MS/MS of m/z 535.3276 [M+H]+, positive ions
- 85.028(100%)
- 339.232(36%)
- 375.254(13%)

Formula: C30H46O8
Rdbe: 8
Class: Steroid lactones
Np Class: Terpenoids > Steroids
Smiles: COC1C(O)C(C)OC(OC2CCC3(C)C(CCC4C3CCC3(C)C(C5=CC(=O)OC5)CCC43O)C2)C1O
Name: Neriifolin
Main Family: Apocynaceae
Instrument: Orbitrap ID-X
Collision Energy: 20% (normalized)
